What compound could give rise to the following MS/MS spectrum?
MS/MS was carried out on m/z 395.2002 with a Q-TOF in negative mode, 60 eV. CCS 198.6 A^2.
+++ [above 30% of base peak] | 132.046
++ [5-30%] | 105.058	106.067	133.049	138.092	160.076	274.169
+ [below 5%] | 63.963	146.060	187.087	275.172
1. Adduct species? [M-H]-
2. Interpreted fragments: 274.169 C16H22N2O2-; 160.076 C10H10NO-; 132.046 C8H6NO-; 106.067 C7H8N-; 105.058 C7H7N-
3. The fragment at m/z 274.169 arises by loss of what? C4H9O2S
4. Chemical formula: C20H32N2O4S
5. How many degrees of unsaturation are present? 6
6. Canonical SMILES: CCCCN1CCOCC1C(=O)Nc1cccc(CS(=O)(=O)C(C)(C)C)c1
